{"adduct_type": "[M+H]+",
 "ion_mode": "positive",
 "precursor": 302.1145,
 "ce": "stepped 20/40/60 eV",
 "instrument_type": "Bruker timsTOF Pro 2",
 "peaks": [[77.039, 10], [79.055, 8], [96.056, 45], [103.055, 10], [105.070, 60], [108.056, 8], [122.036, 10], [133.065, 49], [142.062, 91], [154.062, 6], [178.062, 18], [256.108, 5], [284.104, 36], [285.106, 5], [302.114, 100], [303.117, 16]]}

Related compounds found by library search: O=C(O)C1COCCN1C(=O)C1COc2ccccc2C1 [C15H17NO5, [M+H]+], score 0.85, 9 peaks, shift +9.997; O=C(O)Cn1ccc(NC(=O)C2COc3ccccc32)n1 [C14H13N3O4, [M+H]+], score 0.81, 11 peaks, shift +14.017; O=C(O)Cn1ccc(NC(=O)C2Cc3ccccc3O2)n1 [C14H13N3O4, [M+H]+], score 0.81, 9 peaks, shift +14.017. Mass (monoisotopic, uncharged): 301.1063. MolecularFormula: C15H15N3O4. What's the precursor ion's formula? C15H16N3O4+. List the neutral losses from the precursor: H2O (water) to 284.104. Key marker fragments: 77.039 = phenyl. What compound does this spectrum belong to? 2-[3-(3,4-dihydro-2H-1-benzopyran-3-amido)-1H-pyrazol-1-yl]acetic acid. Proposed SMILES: O=C(O)Cn1ccc(NC(=O)C2COc3ccccc3C2)n1.
